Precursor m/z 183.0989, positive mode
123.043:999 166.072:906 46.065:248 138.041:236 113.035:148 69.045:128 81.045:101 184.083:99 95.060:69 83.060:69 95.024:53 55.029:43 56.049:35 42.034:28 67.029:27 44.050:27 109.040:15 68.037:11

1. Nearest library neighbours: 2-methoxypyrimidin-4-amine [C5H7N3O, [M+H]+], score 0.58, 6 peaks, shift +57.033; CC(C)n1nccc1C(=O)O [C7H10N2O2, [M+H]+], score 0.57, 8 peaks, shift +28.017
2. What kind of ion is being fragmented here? [M+H]+
3. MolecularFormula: C6H10N6O
4. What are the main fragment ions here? 166.072 C6H8N5O+; 138.041 C4H4N5O+; 95.024 C4H3N2O+; 69.045 C3H5N2+; 46.065 C2H8N+
5. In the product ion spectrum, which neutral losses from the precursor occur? H3N (ammonia) to 166.072; C2H7N (dimethylamine or ethylamine) to 138.041
6. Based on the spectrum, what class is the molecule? Organic acids and derivatives > Carboxylic acids and derivatives > Carboxylic acid derivatives
7. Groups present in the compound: amide; imidazole
8. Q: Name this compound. dacarbazine
9. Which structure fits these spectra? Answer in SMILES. CN(C)N=Nc1nc[nH]c1C(N)=O
10. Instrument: Orbitrap ID-X
11. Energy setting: NCE 20
